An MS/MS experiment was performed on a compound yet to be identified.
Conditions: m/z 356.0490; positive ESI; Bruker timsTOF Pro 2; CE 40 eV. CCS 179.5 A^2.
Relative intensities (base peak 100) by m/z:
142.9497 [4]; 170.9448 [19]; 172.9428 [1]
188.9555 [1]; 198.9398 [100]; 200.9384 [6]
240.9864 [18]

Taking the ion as [M+H]+, the neutral mass is 356.0490 - 1.0073 = 355.0417 Da.
The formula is C15H18BrNO4 (-0.6 ppm, RDBE 7).
So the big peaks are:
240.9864 C10H10BrO2+, loss of C5H9NO2
198.9398 C7H4BrO2+, loss of C8H15NO2
170.9448 C6H4BrO+, loss of C9H15NO3
142.9497 C5H4Br+, loss of C10H15NO4
Interpreted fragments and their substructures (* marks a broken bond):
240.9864 *C(=O)c1cc(Br)cc(OC(C)C)c1
198.9398 *Oc1cc(Br)cc(C(*)=O)c1
170.9448 *Oc1cc(*)cc(Br)c1
With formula C15H18BrNO4, the structure that explains the spectrum is CC(C)Oc1cc(Br)cc(C(=O)N2CCC(C(=O)O)C2)c1.
A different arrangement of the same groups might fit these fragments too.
